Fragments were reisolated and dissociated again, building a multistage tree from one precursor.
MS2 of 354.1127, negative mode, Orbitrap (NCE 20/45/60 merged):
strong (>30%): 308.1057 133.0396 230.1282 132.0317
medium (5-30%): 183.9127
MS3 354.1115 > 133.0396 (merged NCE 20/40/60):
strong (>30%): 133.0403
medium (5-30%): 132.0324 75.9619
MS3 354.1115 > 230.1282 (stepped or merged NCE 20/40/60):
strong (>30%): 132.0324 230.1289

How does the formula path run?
C15H20N3O5S- -(C2H4O4S)-> C13H16N3O-
{"adduct": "[M+HCOO]-", "formula": "C14H19N3O3S", "smiles": "CS(=O)(=O)N1CCC(CNc2nc3ccccc3o2)CC1"}
